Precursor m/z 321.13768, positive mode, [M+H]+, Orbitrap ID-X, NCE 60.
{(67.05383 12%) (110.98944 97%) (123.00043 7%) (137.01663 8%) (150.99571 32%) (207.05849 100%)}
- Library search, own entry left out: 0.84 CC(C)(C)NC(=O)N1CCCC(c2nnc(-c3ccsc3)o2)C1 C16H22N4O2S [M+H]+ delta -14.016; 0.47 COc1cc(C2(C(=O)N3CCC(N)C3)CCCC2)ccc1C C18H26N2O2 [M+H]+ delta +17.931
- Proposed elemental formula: C15H20N4O2S
- What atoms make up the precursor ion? C15H21N4O2S+
- Present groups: urea, piperidine, thiophene
- Structure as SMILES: CC(C)NC(=O)N1CCCC(c2nnc(-c3cccs3)o2)C1
